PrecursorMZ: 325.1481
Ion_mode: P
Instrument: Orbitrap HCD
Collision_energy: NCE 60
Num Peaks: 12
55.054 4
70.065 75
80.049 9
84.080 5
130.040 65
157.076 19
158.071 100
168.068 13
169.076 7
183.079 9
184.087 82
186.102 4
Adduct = [M+H]+
Neutral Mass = 324.1409
Precursor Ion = C18H21N4S+
Formula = C18H20N4S
Groups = tertiary amine, aniline nitrogen, nitrile, pyridine, piperidine, thiophene
Smiles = N#Cc1ncccc1N1CCC(N2CCc3sccc3C2)CC1
